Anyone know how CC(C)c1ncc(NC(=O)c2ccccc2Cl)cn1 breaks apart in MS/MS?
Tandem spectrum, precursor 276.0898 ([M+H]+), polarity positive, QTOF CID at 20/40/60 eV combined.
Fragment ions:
Big peaks [>30%]: 111.0001 / 138.9958 / 276.0909
Mid-size peaks [5-30%]: 75.0235 / 117.0580 / 139.0870
Small peaks [<5%]: 122.0715 / 261.0667
